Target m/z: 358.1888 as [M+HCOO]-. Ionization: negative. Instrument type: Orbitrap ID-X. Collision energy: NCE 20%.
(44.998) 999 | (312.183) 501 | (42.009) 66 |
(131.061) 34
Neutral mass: 313.1903. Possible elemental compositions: C17H23N5O (+1.1 ppm), C14H24FN5O2 (-2.6 ppm), C9H27N7O3S (+3.2 ppm); 8 CHNOPSFCl formulas within 5 ppm. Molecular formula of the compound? C17H23N5O. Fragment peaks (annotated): 312.183 C17H22N5O-. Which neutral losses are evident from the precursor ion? CH2O2 (formic acid from the adduct) to 312.183. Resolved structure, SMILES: Cc1ccc(-n2nnnc2CNC(=O)CCC2CCCC2)cc1.
